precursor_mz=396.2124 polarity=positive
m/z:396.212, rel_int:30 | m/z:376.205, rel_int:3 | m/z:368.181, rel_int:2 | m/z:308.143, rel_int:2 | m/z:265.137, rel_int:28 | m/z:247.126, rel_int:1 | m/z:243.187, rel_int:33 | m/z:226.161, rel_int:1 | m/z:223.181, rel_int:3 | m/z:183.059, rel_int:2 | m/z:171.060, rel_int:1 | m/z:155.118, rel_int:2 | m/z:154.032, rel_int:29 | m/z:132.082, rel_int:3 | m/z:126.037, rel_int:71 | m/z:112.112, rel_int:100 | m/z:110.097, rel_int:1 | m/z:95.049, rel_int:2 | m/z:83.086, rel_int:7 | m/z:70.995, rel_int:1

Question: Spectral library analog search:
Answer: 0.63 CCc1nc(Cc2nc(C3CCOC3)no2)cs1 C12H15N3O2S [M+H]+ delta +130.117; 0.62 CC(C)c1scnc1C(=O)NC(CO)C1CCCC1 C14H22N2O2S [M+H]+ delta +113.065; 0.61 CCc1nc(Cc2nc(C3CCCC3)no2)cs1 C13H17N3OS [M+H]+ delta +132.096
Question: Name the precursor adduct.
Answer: [M+H]+
Question: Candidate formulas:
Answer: C19H29N3O6 (-1.3 ppm), C20H30FN3O2S (+2.1 ppm), C17H34NO7P (-5.5 ppm), C21H31FNO3P (+6.5 ppm), C15H28F3N7S (-7.0 ppm); 66 CHNOPSFCl formulas within 10 ppm
Question: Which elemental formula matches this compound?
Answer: C20H30FN3O2S
Question: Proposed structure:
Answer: CCc1nc(CC(=O)N2CCC(NC(=O)C3(CF)CCC3)C(C)(C)C2)cs1
Question: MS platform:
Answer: Bruker timsTOF Pro 2
Question: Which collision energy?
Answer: 40 eV
Question: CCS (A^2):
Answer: 204.2
